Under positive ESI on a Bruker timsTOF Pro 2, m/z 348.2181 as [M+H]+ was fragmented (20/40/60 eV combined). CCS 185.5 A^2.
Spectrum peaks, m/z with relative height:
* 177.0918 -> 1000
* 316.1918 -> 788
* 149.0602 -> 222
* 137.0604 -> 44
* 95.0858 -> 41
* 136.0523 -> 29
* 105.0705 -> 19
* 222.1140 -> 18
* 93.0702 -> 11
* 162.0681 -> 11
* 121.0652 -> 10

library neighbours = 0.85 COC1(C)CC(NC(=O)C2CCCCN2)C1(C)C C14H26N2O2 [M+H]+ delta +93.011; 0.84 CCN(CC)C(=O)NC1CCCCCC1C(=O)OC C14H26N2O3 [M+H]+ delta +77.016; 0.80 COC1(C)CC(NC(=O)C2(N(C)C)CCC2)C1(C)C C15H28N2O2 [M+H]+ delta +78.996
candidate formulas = C17H30FNO5 (+0.1 ppm), C18H34FNS2 (-2.4 ppm), C20H29NO4 (+3.4 ppm), C10H28ClF2N9 (-4.6 ppm); 21 CHNOPSFCl formulas within 10 ppm
formula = C20H29NO4
fragments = 316.1918 C19H26NO3+; 177.0918 C11H13O2+; 149.0602 C9H9O2+; 137.0604 C8H9O2+; 95.0858 C7H11+
neutral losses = CH4O (methanol) to 316.1918
smiles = COC1(CNC(=O)C(C)(C)c2ccc3c(c2)OCCO3)CCCCC1
name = 2-(2,3-dihydro-1,4-benzodioxin-6-yl)-N-[(1-methoxycyclohexyl)methyl]-2-methylpropanamide
